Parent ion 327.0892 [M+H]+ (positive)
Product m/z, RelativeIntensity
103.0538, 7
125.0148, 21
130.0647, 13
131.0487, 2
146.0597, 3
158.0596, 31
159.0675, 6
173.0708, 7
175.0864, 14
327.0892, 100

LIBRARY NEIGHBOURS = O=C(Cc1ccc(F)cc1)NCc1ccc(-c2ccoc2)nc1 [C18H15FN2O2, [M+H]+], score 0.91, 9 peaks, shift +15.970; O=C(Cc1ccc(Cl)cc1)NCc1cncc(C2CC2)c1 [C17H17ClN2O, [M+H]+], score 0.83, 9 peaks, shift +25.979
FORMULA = C18H15ClN2O2
FRAGMENTS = 175.0864 C10H11N2O+; 158.0596 C10H8NO+; 125.0148 C7H6Cl+
SMILES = O=C(Cc1ccccc1Cl)NCc1cncc(-c2ccco2)c1
INSTRUMENT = Orbitrap ID-X, MSn scans merged into one pseudo-MS2
COLLISION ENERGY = NCE 15/20/40/60 merged
